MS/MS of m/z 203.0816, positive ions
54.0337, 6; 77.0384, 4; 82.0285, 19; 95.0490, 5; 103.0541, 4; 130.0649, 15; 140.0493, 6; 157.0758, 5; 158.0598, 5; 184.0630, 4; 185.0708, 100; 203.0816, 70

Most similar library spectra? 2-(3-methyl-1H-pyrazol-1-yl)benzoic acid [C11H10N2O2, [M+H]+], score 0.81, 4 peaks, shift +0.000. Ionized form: [M+H]+. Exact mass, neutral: 202.0742. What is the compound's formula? C11H10N2O2. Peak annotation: 185.0708 C11H9N2O+; 184.0630 C11H8N2O+; 158.0598 C10H8NO+; 157.0758 C10H9N2+; 77.0384 C6H5+. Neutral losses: H2O (water) to 185.0708. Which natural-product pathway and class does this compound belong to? Alkaloids / Anthranilic acid alkaloids / Quinazoline alkaloids. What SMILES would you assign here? O=c1c2ccccc2nc2n1CCC2O. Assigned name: Vasicinone. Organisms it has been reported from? Justicia adhatoda, Peganum harmala, Peganum nigellastrum, Nitraria sibirica, among others. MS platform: Orbitrap ID-X, MSn scans merged into one pseudo-MS2. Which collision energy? NCE 20/40/45/60 merged.
